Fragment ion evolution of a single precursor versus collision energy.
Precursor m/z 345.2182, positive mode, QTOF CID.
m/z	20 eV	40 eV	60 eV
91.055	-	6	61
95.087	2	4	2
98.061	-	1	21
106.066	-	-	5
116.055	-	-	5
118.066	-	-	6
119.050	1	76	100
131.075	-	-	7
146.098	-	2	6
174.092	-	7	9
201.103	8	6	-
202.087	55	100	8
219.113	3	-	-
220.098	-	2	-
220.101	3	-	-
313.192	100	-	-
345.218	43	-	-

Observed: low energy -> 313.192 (C19H25N2O2+) base peak; high energy -> 119.050 (C8H7O+) base peak.
ADDUCT	[M+H]+
FORMULA	C20H28N2O3
SMILES	COCCC1(CNC(=O)c2cccc(CN3CCCC3=O)c2)CCC1
